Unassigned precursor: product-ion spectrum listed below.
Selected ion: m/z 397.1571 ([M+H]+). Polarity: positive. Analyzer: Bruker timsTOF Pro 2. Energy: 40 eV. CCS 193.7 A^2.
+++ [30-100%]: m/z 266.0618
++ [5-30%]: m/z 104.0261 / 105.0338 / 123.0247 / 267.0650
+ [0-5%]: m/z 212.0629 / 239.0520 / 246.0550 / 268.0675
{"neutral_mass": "396.1485", "precursor_ion": "C22H22FN2O4+", "fragments": "266.0618 C16H9FNO2+; 105.0338 C7H5O+; 104.0261 C7H4O+", "diagnostic_ions": "105.0338 = benzoyl", "formula": "C22H21FN2O4", "rdbe": "13", "groups": "ester; amide; benzene ring; aryl fluoride", "smiles": "CCN(CC)C(=O)COC(=O)c1ccccc1-c1ncc(-c2ccccc2F)o1", "name": "(diethylcarbamoyl)methyl 2-[5-(2-fluorophenyl)-1,3-oxazol-2-yl]benzoate"}
